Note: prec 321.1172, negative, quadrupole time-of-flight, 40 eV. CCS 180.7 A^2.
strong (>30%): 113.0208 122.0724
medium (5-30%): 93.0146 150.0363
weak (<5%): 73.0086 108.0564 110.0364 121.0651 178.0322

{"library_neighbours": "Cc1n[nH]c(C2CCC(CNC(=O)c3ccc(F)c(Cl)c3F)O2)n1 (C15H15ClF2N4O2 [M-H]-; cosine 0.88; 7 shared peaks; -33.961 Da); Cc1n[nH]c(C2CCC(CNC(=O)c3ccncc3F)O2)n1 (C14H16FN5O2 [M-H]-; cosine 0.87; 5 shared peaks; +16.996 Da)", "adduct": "[M-H]-", "candidate_formulas": "C15H16F2N4O2 (+1.1 ppm), C15H24F2OS2 (+2.5 ppm), C12H20ClF5N2 (+3.0 ppm), C15H21F3O2S (+9.4 ppm); 52 CHNOPSFCl formulas within 10 ppm", "formula": "C15H16F2N4O2", "fragments": "122.0724 C6H8N3-, 113.0208 C6H3F2-, 93.0146 C6H2F-", "rdbe": "9", "smiles": "Fc1cccc(C(=O)NCC2CCC(c3nc(C)n[nH]3)O2)c1F"}
